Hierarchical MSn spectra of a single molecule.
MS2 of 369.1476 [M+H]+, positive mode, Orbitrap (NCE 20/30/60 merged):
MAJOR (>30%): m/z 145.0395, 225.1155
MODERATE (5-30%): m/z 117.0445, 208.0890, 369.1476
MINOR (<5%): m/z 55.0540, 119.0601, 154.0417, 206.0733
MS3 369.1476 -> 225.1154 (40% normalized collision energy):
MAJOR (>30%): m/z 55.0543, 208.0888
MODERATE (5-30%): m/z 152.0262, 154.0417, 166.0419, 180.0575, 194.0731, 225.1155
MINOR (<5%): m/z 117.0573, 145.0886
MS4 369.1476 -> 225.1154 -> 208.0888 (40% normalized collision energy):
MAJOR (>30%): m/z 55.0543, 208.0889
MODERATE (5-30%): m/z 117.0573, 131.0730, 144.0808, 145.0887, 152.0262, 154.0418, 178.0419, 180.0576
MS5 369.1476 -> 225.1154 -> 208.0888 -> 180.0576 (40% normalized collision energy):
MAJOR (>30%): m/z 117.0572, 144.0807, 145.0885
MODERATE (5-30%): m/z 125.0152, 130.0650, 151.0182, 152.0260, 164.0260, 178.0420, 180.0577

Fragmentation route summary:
C20H22ClN4O+ -(C8H4N2O)-> C12H18ClN2+ -(H3N)-> C12H15ClN+ -(C2H4)-> C10H11ClN+
Q: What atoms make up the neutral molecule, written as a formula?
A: C20H21ClN4O
Q: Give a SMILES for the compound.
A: c1(Cl)ccc(C)c(N2CCC(CNC(=O)c3c[nH]c4ncccc34)C2)c1
